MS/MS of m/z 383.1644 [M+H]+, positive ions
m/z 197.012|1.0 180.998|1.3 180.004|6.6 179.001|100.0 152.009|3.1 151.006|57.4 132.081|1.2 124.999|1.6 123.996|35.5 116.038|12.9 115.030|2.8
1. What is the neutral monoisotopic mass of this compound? 382.1560
2. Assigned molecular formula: C21H23ClN4O
3. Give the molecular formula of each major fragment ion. 179.001 C8H4ClN2O+, 151.006 C7H4ClN2+
4. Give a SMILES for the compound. N1(C(CNC(=O)c2cc3cc(Cl)ccn3n2)c2ccc(C)cc2)CCCC1
5. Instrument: Bruker timsTOF Pro 2
6. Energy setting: 60 eV
7. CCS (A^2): 197.4
